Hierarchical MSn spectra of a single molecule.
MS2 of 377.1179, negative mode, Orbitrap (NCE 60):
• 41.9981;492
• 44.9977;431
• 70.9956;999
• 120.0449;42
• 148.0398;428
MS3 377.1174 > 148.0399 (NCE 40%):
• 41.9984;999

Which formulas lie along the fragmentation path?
C18H21N2O5S- -(C10H15NO3S)-> C8H6NO2-
1. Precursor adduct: [M+HCOO]-
2. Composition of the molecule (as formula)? C17H20N2O3S
3. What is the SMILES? Cc1nc(C2CCCOC2)sc1C(=O)NCc1cccc(O)c1
